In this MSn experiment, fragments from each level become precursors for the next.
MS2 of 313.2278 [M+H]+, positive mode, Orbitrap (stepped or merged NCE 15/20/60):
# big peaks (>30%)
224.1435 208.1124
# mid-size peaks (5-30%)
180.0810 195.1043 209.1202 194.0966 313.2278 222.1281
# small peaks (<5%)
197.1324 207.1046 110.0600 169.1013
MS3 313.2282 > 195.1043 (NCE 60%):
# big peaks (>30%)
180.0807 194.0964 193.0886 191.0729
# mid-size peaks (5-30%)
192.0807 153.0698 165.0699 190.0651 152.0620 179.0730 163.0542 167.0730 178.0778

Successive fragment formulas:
C20H29N2O+ -(C6H16NO)-> C14H13N+
Formula: C20H28N2O
Smiles: CCc1cccc(CC)c1C(OCCN(C)C)c1ccncc1
